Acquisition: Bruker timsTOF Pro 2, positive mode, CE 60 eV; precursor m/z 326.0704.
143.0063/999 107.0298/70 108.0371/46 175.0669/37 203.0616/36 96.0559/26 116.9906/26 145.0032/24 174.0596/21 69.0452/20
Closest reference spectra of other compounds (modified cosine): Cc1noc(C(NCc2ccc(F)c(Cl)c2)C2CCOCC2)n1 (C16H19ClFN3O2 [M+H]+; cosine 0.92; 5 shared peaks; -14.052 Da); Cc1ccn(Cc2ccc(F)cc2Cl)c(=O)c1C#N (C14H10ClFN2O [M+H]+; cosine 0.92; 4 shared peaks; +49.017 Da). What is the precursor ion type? [M+H]+. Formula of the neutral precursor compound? C14H13ClFN3O3. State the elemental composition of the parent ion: C14H14ClFN3O3+. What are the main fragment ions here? 203.0616 C11H8FN2O+; 143.0063 C7H5ClF+; 108.0371 C7H5F+; 107.0298 C7H4F+. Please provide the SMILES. COC(=O)Cn1cc(NC(=O)Cc2ccc(F)cc2Cl)cn1.
